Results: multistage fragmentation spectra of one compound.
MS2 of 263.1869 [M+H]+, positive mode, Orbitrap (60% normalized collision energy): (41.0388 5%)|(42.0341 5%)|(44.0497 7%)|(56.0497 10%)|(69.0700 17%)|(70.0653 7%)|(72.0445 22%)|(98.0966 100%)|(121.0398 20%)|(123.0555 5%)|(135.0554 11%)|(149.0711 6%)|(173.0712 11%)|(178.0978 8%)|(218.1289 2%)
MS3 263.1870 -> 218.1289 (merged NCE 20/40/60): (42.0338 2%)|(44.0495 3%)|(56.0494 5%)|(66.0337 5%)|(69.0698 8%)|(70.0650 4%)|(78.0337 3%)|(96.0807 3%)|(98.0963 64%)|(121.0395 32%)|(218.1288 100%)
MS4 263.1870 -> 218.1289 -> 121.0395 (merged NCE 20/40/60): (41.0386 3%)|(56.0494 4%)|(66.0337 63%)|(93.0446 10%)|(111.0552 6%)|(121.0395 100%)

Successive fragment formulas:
C14H23N4O+ -(C2H7N)-> C12H16N3O+ -(C6H11N)-> C6H5N2O+
formula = C14H22N4O
smiles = CN(C)C(=O)c1ccc(N2CCC(CCN)C2)nc1
name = 6-[3-(2-aminoethyl)pyrrolidin-1-yl]-N,N-dimethylpyridine-3-carboxamide
